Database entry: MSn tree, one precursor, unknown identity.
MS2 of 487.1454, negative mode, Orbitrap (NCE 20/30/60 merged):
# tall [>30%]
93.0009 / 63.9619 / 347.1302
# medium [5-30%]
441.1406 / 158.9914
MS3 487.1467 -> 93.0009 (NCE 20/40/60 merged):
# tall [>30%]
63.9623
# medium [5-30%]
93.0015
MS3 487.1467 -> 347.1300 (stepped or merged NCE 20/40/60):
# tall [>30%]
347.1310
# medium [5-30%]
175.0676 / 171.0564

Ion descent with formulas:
C23H24FN4O5S- -(C21H19FN4O3)-> C2H5O2S-
Question: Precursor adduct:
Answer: [M+HCOO]-
Question: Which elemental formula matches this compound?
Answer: C22H23FN4O3S
Question: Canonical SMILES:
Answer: c1cc2c(cc1NC(=O)c1cc(-c3ccc(F)cc3)nn1C)CCCN2S(=O)(=O)CC
